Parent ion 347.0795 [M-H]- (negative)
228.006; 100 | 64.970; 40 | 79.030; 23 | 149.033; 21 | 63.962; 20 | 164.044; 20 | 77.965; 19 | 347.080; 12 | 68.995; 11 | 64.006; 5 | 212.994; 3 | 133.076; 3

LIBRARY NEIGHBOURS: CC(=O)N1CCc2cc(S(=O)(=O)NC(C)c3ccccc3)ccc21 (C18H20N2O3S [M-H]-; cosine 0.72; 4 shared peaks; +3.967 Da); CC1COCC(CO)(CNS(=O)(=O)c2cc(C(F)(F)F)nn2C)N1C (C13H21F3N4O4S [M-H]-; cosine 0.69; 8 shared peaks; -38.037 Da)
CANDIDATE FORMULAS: C13H15F3N4O2S (0.0 ppm), C11H18ClN6O3P (+0.4 ppm), C11H9F5N8 (-0.7 ppm), C11H17F4N2O4P (+1.6 ppm), C10H22ClN2O7P (+4.2 ppm); 51 CHNOPSFCl formulas within 5 ppm
FORMULA: C13H15F3N4O2S
FRAGMENTS: 228.006 C5H5F3N3O2S-; 149.033 C5H4F3N2-; 79.030 C4H3N2-; 77.965 NO2S-; 68.995 CF3-; 64.970 HO2S-; 63.962 O2S-
SMILES: Cn1nc(C(F)(F)F)cc1S(=O)(=O)NCCCc1ccccn1
INSTRUMENT: Orbitrap ID-X
COLLISION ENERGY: 45% (normalized)
